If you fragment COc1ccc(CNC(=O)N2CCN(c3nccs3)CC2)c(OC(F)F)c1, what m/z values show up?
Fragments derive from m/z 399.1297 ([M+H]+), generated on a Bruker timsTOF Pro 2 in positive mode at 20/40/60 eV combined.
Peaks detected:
<moz>91.0545 96.0373 109.0450 127.0328 137.0603 139.0558 170.0751 187.0570 196.0540 399.1296</moz>
<I>3.8 2.3 4.7 7.7 7.0 43.0 16.4 100.0 5.6 5.5</I>
<label>"C7H7+" "" "C7H6F+" "C5H7N2S+" "C8H9O2+" "C8H8FO+" "C7H12N3S+" "C9H9F2O2+" "C8H10N3OS+" "C17H21F2N4O3S+"</label>
Ion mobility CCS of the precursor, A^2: 180.2
